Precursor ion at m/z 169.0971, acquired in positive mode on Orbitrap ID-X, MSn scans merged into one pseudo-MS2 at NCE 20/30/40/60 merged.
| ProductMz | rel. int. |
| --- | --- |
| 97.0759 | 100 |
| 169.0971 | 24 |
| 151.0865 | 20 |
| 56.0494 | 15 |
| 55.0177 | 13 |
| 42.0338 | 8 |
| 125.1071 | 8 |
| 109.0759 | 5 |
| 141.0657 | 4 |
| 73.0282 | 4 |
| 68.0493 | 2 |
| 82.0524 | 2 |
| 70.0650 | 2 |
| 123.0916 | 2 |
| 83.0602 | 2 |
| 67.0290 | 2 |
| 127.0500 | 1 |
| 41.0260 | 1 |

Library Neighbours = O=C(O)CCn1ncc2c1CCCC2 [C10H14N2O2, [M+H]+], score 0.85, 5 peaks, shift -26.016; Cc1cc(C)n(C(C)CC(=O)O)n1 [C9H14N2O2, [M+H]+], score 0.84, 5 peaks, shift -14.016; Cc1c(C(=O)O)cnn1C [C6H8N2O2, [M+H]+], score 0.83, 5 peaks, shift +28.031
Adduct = [M+H]+
Neutral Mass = 168.0899
Formula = C8H12N2O2
Smiles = Cc1cc(C)n(CCC(=O)O)n1
